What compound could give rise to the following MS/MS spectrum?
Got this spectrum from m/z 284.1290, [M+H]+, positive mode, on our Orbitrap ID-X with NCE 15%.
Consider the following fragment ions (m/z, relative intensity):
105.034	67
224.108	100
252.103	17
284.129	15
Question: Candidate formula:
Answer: C17H17NO3
Question: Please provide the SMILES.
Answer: COC(=O)C(Cc1ccccc1)NC(=O)c1ccccc1
Question: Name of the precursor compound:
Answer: N-Benzoyl-L-Phenylalanine Methyl Ester
